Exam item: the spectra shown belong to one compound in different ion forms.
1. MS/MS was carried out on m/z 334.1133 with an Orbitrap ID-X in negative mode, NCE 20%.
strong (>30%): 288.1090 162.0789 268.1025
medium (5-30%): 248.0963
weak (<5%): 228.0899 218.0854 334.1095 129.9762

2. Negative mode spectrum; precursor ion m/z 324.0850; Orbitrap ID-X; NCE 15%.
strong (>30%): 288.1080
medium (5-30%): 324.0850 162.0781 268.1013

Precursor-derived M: 289.1151 from 334.1133 as [M+HCOO]-, 289.1156 from 324.0850 as [M+Cl]-.
Formula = C11H14F3N5O
Fragments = from the [M+HCOO]- precursor, 288.1090 C11H13F3N5O-; 162.0789 C7H8N5-
Smiles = Cc1nc(NC(CO)CC(F)(F)F)c2cnn(C)c2n1
